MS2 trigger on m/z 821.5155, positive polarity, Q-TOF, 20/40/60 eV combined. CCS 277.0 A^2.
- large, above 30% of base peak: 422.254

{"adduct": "[2M+Na]+", "neutral_mass": "399.2634", "formula": "C22H33N5O2"}
